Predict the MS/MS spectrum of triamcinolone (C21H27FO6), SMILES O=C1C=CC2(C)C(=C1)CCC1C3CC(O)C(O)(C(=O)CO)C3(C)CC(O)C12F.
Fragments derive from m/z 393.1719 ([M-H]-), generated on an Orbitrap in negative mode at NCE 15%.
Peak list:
tall, > 30 % at m/z 345.1492.
medium, 5–30 % at m/z 325.1433 [C20H21O4-], 363.1598 [C20H24FO5-].
short, ≤ 5 % at m/z 337.1432 [C21H21O4-], 375.1616 [C21H24FO5-], 393.1728 [C21H26FO6-].
